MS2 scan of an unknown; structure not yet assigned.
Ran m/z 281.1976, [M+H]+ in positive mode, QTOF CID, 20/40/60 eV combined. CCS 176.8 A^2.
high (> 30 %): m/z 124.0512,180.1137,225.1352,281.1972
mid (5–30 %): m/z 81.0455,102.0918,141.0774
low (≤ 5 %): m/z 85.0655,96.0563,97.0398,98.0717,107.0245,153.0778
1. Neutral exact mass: 280.1899
2. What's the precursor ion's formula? C14H25N4O2+
3. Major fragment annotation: 225.1352 C10H17N4O2+, 180.1137 C9H14N3O+, 124.0512 C5H6N3O+
4. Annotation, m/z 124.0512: C5H6N3O+
5. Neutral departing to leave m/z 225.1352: C4H8
6. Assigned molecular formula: C14H24N4O2
7. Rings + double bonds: 5
8. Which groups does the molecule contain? urea; pyrazole
9. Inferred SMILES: n1(C(C)CC)ncc(NC(=O)NC2CCOCC2)c1C
